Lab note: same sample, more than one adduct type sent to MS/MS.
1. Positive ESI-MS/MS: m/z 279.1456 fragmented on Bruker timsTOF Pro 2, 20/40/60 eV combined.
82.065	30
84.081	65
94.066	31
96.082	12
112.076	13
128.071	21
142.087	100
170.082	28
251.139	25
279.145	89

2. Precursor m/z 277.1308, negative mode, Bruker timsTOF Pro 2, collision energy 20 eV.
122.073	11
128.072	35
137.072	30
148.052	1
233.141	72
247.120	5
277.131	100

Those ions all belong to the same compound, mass 278.1383 from 279.1456 as [M+H]+; 278.1381 from 277.1308 as [M-H]-.
Provide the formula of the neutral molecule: C13H18N4O3. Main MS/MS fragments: from the [M-H]- precursor, 247.120 C12H15N4O2-, 233.141 C12H17N4O-, 128.072 C6H10NO2-, 122.073 C6H8N3-. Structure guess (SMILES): CC1(C(=O)O)CCN(C(=O)Cn2cc(C3CC3)nn2)C1. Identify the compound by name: 1-[2-(4-cyclopropyl-1H-1,2,3-triazol-1-yl)acetyl]-3-methylpyrrolidine-3-carboxylic acid.
